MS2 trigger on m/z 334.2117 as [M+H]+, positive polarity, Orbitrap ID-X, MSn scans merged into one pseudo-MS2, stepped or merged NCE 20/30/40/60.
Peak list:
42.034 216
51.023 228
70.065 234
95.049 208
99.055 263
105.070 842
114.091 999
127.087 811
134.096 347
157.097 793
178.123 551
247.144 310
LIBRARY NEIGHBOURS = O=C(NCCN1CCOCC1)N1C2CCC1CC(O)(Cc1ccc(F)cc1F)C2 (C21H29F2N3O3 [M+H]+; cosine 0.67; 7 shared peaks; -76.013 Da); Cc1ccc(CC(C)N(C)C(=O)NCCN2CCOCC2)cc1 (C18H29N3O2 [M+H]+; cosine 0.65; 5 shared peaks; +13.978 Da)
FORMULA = C18H27N3O3
PRECURSOR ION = C18H28N3O3+
SMILES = O=C(NCCN1CCOCC1)N1CCCOC(c2ccccc2)C1
